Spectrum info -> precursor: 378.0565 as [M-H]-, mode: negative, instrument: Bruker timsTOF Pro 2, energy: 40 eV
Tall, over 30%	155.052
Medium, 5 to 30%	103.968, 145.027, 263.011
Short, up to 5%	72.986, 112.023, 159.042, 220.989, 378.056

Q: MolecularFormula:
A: C14H16F3N3O2S2
Q: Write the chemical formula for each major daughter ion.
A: 145.027 C7H4F3-
Q: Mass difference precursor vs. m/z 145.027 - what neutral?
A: C7H11N3O2S2
Q: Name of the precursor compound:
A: N-(5-tert-butyl-1,3,4-thiadiazol-2-yl)-1-[2-(trifluoromethyl)phenyl]methanesulfonamide
Q: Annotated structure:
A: CC(C)(C)c1nnc(NS(=O)(=O)Cc2ccccc2C(F)(F)F)s1
